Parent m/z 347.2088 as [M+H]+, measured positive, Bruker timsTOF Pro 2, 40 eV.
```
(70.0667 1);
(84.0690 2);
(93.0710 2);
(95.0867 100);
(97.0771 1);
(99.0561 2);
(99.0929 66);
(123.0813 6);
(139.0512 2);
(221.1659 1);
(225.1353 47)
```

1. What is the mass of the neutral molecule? 346.2005
2. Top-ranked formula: C18H26N4O3
3. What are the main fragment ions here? 225.1353 C10H17N4O2+, 123.0813 C8H11O+, 99.0929 C5H11N2+, 95.0867 C7H11+
4. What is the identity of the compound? 2-(4-{bicyclo[2.2.1]heptane-2-carbonyl}piperazin-1-yl)-N-(5-methyl-1,2-oxazol-3-yl)acetamide
5. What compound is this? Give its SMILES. Cc1cc(NC(=O)CN2CCN(C(=O)C3CC4CCC3C4)CC2)no1
